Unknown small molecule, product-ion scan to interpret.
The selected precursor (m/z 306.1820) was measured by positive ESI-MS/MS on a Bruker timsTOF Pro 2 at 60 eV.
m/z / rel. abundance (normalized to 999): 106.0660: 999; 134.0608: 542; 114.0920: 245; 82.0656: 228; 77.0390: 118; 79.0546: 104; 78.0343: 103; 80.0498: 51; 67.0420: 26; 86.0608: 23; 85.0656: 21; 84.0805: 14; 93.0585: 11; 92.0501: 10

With [M+H]+ as the ion type, we get M = 306.1820 - 1.0073 = 305.1747.
Only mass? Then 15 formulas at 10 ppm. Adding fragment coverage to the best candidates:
C9H23N9OS +0.3 ppm, 78%
C16H23N3O3 +2.6 ppm, 100%
C14H20FN7 -5.6 ppm, 100%
C10H24N7O2P +5.9 ppm, 78%
C9H20FN9O2 +7.6 ppm, 78%
Spectrum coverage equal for C16H23N3O3 and C14H20FN7. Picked C16H23N3O3, +2.6 ppm, RDBE 7.
Taking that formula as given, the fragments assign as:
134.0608 C8H8NO+, loss of C8H16N2O2
114.0920 C6H12NO+, loss of C10H12N2O2
106.0660 C7H8N+, loss of C9H16N2O3
82.0656 C5H8N+, loss of C11H16N2O3
80.0498 C5H6N+, loss of C11H18N2O3
79.0546 C6H7+, loss of C10H17N3O3
78.0343 C5H4N+, loss of C11H20N2O3
77.0390 C6H5+, loss of C10H19N3O3
Portions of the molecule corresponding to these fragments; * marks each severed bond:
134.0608 *C(=O)Cc1cccnc1C
114.0920 *N1CCCC1(*)COC
106.0660 *Cc1cccnc1C
80.0498 *c1cccnc1*
Annotation: CNC(=O)C1(COC)CCCN1C(=O)Cc1cccnc1C, C16H23N3O3
